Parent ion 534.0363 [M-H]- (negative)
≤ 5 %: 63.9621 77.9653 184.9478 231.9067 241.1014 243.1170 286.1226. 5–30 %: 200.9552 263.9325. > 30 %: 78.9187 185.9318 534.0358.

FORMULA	C27H22BrNO4S
PRECURSOR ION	C27H21BrNO4S-
FRAGMENTS	263.9325 C7H7BrNO3S-; 78.9187 Br-
CLASS	Cinnamic acids and derivatives
SMILES	COc1ccc(Br)cc1S(=O)(=O)NC(=O)C=Cc1ccccc1Cc1ccc2ccccc2c1
INSTRUMENT	Orbitrap ID-X, MSn scans merged into one pseudo-MS2
COLLISION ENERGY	stepped or merged NCE 20/40/45/60
